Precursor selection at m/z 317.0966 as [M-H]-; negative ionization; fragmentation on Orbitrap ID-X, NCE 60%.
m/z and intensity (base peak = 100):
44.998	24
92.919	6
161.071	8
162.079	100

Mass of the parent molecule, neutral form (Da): 318.1038. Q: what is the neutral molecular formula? C16H18N2O3S. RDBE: 9. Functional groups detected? amide; aniline nitrogen; sulfonamide; benzene ring. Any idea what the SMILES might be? CNC(=O)Cc1ccc(NS(=O)(=O)Cc2ccccc2)cc1.
